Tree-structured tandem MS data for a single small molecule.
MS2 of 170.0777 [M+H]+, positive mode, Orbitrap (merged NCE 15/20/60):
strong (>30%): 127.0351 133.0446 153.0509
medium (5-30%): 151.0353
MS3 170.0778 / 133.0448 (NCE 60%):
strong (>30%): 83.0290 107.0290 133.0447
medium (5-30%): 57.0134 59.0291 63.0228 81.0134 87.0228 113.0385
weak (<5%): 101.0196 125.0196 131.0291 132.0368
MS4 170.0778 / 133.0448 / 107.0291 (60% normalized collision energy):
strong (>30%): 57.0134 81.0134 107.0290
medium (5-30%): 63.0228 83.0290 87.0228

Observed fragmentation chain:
C9H10F2N+, minus FH4N gives C9H6F+, minus C2H2 gives C7H4F+
1. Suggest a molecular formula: C9H9F2N
2. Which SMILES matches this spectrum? C1C(N)C1c1ccc(F)c(F)c1
